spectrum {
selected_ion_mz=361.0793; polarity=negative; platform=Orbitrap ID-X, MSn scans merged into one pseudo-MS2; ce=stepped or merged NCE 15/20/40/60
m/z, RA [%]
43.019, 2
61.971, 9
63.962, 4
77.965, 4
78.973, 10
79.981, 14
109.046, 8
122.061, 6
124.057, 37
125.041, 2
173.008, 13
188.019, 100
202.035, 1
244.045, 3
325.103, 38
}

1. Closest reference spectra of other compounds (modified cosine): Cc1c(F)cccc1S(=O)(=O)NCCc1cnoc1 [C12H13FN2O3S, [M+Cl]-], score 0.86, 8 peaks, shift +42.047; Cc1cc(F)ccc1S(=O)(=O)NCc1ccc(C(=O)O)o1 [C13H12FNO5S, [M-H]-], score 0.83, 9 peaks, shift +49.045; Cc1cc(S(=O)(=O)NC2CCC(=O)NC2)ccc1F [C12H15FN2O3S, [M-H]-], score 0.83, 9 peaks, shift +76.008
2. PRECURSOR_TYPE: [M+Cl]-
3. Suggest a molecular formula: C15H19FN2O3S
4. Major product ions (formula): 325.103 C15H18FN2O3S-, 188.019 C7H7FNO2S-, 173.008 C7H6FO2S-, 79.981 H2NO2S-, 78.973 HNO2S-
5. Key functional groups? alcohol; sulfonamide; benzene ring; aryl fluoride
6. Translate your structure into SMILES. Cc1cc(S(=O)(=O)NCCC(O)c2cccn2C)ccc1F
